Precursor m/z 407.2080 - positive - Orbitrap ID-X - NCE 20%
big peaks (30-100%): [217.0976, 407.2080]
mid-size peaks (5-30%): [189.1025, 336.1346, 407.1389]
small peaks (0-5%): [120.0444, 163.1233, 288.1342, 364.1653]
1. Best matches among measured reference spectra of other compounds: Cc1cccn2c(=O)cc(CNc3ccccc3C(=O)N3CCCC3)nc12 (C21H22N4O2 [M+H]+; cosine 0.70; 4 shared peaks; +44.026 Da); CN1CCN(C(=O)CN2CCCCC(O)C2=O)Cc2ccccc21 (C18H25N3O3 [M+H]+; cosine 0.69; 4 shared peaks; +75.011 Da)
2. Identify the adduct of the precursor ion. [M+H]+
3. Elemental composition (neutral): C23H26N4O3
4. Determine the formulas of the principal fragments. 336.1346 C19H18N3O3+, 217.0976 C12H13N2O2+, 189.1025 C11H13N2O+
5. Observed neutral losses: C4H9N (pyrrolidine) to 336.1346
6. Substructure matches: amide, aniline nitrogen, benzene ring, piperazine, pyrrolidine
7. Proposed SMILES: O=C(Nc1ccc(C(=O)N2CCCC2)cc1)C(=O)N1CCN(c2ccccc2)CC1
